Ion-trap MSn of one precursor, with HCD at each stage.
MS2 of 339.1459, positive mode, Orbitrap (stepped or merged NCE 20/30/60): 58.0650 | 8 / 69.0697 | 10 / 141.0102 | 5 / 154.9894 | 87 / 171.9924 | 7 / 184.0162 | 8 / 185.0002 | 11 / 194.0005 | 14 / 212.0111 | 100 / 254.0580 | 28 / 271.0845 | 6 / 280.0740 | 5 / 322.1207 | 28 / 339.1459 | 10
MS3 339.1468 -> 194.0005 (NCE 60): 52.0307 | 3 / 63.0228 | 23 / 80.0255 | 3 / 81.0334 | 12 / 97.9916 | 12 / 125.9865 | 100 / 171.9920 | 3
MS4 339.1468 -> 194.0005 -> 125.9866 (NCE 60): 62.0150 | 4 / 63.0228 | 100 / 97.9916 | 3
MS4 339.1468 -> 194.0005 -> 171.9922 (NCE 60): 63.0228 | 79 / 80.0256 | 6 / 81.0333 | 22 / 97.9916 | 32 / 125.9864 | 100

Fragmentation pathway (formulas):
C17H24ClN2O3+ -(C8H19NO)-> C9H5ClNO2+ -(C3H2NO)-> C6H3ClO+
1. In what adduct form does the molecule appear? [M+H]+
2. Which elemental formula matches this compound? C17H23ClN2O3
3. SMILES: CC(C)N(C(=O)COc1ccc(Cl)cc1C(N)=O)C1CCCC1
